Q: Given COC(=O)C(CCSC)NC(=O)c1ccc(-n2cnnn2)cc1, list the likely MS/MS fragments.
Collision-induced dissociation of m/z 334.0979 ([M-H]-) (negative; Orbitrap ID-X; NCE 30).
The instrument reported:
m/z,intensidad
46.9955,53
117.0452,100
142.0403,50
188.0178,21
198.0664,42
213.0534,41
226.0613,26
246.0695,23
